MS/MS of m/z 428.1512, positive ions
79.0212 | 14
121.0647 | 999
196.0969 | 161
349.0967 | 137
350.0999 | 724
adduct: [M+H]+
formula: C23H25NO5S
precursor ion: C23H26NO5S+
name: VII-31
smiles: COc1ccc(CN(C(=O)Cc2cccs2)c2cc(OC)c(OC)c(OC)c2)cc1
instrument: Orbitrap ID-X
collision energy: NCE 15%
